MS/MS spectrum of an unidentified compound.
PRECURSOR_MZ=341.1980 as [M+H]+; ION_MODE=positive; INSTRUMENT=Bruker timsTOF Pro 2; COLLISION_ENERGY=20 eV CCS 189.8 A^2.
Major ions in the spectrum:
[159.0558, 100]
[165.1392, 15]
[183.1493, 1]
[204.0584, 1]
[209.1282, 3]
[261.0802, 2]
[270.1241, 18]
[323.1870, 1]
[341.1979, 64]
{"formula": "C19H24N4O2", "smiles": "Cc1n[nH]c2ccc(C(=O)N3CCCC(C(=O)NCC4CC4)C3)cc12"}
